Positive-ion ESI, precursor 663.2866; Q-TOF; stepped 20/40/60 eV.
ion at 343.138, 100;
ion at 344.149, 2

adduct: [2M+Na]+
formula: C15H20N4O4
rdbe: 8
groups: amide; pyrrolidine; pyrazole
smiles: NC(=O)C12CCOCC1CN(C(=O)c1cnn3c1OCCC3)C2
